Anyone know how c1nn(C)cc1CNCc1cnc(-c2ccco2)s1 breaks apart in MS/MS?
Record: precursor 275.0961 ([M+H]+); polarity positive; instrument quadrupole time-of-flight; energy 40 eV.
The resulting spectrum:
Abundant (>30%): [95.061 [C5H7N2+]]
Less abundant (5-30%): [124.022 [C6H6NS+]	152.018 [C7H6NOS+]	164.017 [C8H6NOS+]]
CCS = 160.0
